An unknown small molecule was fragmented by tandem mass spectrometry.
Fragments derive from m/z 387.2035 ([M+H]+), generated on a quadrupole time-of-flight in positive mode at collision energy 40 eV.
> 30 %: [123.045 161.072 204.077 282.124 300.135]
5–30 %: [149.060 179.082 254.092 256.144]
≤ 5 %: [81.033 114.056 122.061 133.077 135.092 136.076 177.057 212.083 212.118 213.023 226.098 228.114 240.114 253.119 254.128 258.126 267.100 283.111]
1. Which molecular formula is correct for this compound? C20H26N4O4
2. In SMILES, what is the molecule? Cc1cc(C(=O)NCC2CCn3ncc(C(=O)N4CCOCC4)c3C2)c(C)o1
